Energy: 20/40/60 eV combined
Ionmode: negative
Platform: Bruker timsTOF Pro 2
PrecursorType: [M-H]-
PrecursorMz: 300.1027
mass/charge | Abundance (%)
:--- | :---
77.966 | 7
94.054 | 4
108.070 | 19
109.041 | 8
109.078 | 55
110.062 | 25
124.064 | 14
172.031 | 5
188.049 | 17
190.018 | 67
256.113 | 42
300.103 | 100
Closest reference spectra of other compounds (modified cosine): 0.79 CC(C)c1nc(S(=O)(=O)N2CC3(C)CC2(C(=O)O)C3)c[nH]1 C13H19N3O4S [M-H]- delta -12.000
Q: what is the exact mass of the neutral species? 301.1096
Suggest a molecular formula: C12H19N3O4S
Interpreted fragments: 256.113 C11H18N3O2S-; 190.018 C6H8NO4S-; 109.078 C6H9N2-
Identify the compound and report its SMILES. CC(C)c1nc(S(=O)(=O)N2CCCC(C(=O)O)C2)c[nH]1
